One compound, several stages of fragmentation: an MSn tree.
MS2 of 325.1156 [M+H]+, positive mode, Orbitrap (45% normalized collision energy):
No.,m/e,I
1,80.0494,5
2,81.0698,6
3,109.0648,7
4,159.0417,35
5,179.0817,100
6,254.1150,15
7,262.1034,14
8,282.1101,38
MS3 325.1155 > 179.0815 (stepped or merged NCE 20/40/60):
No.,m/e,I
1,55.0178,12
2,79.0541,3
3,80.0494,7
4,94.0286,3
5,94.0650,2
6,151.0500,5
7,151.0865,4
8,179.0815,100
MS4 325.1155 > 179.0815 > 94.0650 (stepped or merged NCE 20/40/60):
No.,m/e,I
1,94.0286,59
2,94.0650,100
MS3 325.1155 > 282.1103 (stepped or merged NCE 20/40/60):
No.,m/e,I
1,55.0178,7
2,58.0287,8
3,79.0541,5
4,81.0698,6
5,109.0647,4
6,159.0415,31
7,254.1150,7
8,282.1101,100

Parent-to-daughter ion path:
C16H16F3N2O2+ -(C7H5F3)-> C9H11N2O2+ -(C3H3NO2)-> C6H8N+
C16H16F3N2O2+ -(CHNO)-> C15H15F3NO+
{"formula": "C16H15F3N2O2", "smiles": "O=C1CCCC2=C1C(c1cccc(C(F)(F)F)c1)NC(=O)N2C"}
